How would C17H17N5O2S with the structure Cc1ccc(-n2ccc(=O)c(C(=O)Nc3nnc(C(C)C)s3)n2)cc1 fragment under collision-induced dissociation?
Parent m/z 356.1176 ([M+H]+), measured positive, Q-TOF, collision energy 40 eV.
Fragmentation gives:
185.0719 100, 142.0531 19, 130.0656 10,
213.0669 9, 170.0396 4, 187.0878 3,
157.0765 2, 131.0730 2
CCS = 187.8
